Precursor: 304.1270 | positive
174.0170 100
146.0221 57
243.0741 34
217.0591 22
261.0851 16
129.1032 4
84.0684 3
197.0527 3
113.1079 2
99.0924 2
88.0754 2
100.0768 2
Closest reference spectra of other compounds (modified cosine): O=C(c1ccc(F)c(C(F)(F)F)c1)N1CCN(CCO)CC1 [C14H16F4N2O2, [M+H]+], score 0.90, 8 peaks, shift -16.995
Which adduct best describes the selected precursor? [M+H]+
Possible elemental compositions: C13H16F3N3O2 (+0.9 ppm), C16H15F2N3O (+4.6 ppm), C9H23FN3O3PS (+5.1 ppm), C13H19F2N3OS (-6.5 ppm); 32 CHNOPSFCl formulas within 10 ppm
Which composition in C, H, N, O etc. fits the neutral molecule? C13H16F3N3O2
Which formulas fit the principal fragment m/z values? 261.0851 C11H12F3N2O2+; 243.0741 C11H10F3N2O+; 217.0591 C9H8F3N2O+; 174.0170 C7H3F3NO+; 146.0221 C6H3F3N+; 129.1032 C6H13N2O+; 84.0684 C4H8N2+
Compound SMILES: O=C(c1ccc(C(F)(F)F)nc1)N1CCN(CCO)CC1
Instrument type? Bruker timsTOF Pro 2
Which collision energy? 40 eV
CCS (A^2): 174.1
